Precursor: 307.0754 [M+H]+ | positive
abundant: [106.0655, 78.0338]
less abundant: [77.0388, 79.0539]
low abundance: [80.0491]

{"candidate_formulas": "C9H17F2O7P (+0.4 ppm), C14H14N2O4S (+2.3 ppm), C11H13ClF2N4O2 (-4.5 ppm); 70 CHNOPSFCl formulas within 10 ppm", "formula": "C14H14N2O4S", "fragments": "106.0655 C7H8N+; 80.0491 C5H6N+; 79.0539 C6H7+; 78.0338 C5H4N+; 77.0388 C6H5+", "diagnostic_ions": "77.0388 = phenyl", "groups": "carboxylic acid; sulfonamide; benzene ring; pyridine", "smiles": "CC(NS(=O)(=O)c1cccc(C(=O)O)c1)c1ccccn1", "instrument": "Bruker timsTOF Pro 2", "collision_energy": "60 eV", "ccs": "168.4"}
